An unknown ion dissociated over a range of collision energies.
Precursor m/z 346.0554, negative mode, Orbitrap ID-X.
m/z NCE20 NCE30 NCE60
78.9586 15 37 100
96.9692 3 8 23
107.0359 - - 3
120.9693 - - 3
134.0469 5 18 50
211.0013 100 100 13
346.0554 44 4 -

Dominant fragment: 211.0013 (C5H8O7P-) at low energy, 78.9586 (O3P-) at high energy.
ADDUCT	[M-H]-
FORMULA	C10H14N5O7P
NP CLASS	Carbohydrates > Nucleosides > Purine nucleos(t)ides
SMILES	n1cnc2c(ncn2C2OC(CO)C(OP(=O)(O)O)C2O)c1N
NAME	3'-Adenylic acid
REPORTED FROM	Homo sapiens, Escherichia coli
